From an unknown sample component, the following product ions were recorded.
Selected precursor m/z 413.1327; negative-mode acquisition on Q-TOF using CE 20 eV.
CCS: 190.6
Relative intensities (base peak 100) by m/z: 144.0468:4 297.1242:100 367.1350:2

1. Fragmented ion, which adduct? [M+HCOO]-
2. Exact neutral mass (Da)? 368.1348
3. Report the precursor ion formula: C19H20F3N2O5-
4. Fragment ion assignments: 297.1242 C17H17N2O3-
5. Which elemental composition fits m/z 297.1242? C17H17N2O3-
6. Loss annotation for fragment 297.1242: C2H3F3O2
7. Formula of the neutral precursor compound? C18H19F3N2O3
8. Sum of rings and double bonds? 9
9. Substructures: amide; alcohol; benzene ring; pyridine; trifluoromethyl
10. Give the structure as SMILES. O=C(Cn1ccc2ccccc2c1=O)N1CCCC(O)(C(F)(F)F)CC1
